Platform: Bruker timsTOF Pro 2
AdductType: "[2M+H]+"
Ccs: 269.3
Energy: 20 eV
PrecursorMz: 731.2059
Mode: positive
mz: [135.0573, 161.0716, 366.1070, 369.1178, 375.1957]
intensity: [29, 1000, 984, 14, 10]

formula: C17H14F3N3O3
name: N-[1-(2-oxo-2,3-dihydro-1H-1,3-benzodiazol-5-yl)ethyl]-4-(trifluoromethoxy)benzamide
smiles: CC(NC(=O)c1ccc(OC(F)(F)F)cc1)c1ccc2[nH]c(=O)[nH]c2c1
